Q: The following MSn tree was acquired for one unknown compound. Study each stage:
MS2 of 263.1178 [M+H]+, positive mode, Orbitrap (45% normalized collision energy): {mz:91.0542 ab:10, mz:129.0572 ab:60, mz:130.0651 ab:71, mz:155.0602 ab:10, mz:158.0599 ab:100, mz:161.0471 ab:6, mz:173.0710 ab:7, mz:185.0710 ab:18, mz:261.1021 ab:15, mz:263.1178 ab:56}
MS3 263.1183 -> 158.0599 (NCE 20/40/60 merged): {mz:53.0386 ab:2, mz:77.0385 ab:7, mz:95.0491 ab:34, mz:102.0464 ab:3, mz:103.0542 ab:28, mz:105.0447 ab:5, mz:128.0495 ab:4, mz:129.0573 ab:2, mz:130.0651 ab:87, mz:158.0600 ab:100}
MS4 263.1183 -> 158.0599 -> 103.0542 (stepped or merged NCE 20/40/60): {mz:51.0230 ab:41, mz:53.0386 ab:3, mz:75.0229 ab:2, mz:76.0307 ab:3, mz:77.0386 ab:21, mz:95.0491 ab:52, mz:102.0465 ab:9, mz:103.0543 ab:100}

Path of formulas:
C17H15N2O+ -(C7H7N)-> C10H8NO+ -(C2HNO)-> C8H7+
1. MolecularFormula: C17H14N2O
2. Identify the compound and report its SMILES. c1cccc(CNC(=O)c2ccc3ncccc3c2)c1
3. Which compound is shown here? N-benzylquinoline-6-carboxamide
